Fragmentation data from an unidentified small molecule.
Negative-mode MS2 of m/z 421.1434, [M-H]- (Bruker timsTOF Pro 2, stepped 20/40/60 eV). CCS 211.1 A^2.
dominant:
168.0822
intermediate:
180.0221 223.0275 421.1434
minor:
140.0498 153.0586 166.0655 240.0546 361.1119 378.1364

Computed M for [M-H]-: 421.1434 + 1.0073 = 422.1507
We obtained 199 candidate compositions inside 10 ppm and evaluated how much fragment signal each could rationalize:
C22H23N4O3P -0.2 ppm, 100%
C23H23ClN4O2 -0.7 ppm, 100%
C21H19FN6O3 +1.0 ppm, 100%
C20H26N2O6S -1.1 ppm, 100%
Spectrum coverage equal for C23H23ClN4O2 and C22H23N4O3P. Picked C23H23ClN4O2, -0.7 ppm, RDBE 14.
Which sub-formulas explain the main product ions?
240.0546 C10H11ClN3O2-, loss of C13H11N
223.0275 C10H8ClN2O2-, loss of C13H14N2
180.0221 C9H7ClNO-, loss of C14H15N3O
168.0822 C12H10N-, loss of C11H12ClN3O2
140.0498 C10H6N-, loss of C13H16ClN3O2
Substructure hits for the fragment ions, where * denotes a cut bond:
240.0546 *N(*)C(=O)CC(NC(N)=O)c1ccccc1Cl
223.0275 *C(=O)CC(NC(N)=O)c1ccccc1Cl
140.0498 *C=C(*)c1c[nH]c2ccccc12
With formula C23H23ClN4O2, the structure that explains the spectrum is NC(=O)NC(CC(=O)N1CC=C(c2c[nH]c3ccccc23)CC1)c1ccccc1Cl.
